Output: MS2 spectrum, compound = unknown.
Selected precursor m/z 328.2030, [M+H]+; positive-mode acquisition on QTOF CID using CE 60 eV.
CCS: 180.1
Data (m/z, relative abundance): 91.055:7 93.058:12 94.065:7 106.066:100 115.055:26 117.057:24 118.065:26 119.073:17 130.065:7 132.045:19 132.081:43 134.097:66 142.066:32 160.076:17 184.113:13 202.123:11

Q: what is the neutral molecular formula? C19H25N3O2
What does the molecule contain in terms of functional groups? amide, benzene ring
Tentative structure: C(CC(=O)N1c2ccccc2CC1C)Cc1nc(C(C)(C)C)no1
